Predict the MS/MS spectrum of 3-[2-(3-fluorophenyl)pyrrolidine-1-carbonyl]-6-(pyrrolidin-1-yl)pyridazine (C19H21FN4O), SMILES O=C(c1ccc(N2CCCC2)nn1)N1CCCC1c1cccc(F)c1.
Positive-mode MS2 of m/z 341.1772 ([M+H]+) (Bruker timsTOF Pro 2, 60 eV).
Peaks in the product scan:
77.039 36 C6H5+
78.034 34 C5H4N+
80.050 11
81.045 11 C4H5N2+
84.081 29
91.055 20 C7H7+
92.050 17
94.066 11
104.050 17 C7H6N+
109.045 41 C7H6F+
112.022 88
120.082 100
131.061 15
134.053 9 C9H7F+
148.076 38
176.082 13 C9H10N3O+
